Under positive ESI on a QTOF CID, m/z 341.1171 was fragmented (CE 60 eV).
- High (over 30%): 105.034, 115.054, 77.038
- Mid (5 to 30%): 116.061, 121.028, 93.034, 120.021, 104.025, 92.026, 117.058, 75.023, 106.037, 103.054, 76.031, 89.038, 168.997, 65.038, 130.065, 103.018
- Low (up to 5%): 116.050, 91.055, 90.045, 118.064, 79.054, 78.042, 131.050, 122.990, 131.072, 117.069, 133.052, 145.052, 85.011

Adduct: [M+H]+
Neutral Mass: 340.1093
Candidate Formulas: C15H20N2O5S (+1.6 ppm), C10H18ClF5N4O (+2.6 ppm), C14H22ClFO6 (+2.7 ppm); 83 CHNOPSFCl formulas within 10 ppm
Formula: C15H20N2O5S
Fragments: 105.034 C7H5O+; 104.025 C7H4O+; 77.038 C6H5+
Groups: amide, sulfonamide, benzene ring
Smiles: O=C(NCC1OCCCO1)c1cccc(S(=O)(=O)NCC=C)c1
